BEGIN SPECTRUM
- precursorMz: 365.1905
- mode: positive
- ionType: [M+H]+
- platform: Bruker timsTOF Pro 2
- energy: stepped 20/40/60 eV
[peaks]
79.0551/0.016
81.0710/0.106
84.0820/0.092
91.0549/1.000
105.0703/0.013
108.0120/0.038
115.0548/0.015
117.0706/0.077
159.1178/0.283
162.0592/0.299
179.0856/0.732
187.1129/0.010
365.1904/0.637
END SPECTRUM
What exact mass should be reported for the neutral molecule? 364.1821. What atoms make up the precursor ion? C19H29N2O3S+. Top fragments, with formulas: 162.0592 C6H12NO2S+; 159.1178 C12H15+; 91.0549 C7H7+; 84.0820 C5H10N+; 81.0710 C6H9+. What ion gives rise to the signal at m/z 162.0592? C6H12NO2S+. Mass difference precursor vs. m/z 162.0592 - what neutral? C13H17NO. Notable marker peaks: 91.0549 = benzyl/tropylium. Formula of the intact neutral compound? C19H28N2O3S. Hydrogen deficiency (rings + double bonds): 7. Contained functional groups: amide, sulfonamide, benzene ring, pyrrolidine. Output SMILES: CS(=O)(=O)N1CCCC1CNC(=O)C1CCC(c2ccccc2)CC1.
